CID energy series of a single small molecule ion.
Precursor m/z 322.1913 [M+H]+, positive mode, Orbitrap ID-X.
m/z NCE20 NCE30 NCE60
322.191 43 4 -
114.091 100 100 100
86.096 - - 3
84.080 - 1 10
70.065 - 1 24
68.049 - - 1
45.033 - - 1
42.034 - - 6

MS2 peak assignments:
114.091 C6H12NO+; 84.080 C5H10N+; 70.065 C4H8N+
What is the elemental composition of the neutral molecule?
C20H23N3O
Propose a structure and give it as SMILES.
N1(CCn2c(Cc3ccccc3)nc3ccccc32)CCOCC1
